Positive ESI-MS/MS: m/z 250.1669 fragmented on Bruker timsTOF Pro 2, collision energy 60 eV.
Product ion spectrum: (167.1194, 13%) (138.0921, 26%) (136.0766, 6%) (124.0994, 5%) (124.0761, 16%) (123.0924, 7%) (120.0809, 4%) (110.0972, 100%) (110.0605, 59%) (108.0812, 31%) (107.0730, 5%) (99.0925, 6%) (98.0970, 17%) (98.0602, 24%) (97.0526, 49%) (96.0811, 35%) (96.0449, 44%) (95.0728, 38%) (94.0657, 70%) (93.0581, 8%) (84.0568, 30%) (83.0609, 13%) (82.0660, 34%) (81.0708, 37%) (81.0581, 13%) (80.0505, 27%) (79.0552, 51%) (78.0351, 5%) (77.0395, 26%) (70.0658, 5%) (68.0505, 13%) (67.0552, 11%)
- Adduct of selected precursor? [M+H]+
- What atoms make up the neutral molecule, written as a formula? C12H19N5O
- Assigned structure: CN1CC2C(CCCN2Cc2cnnn2C)C1=O
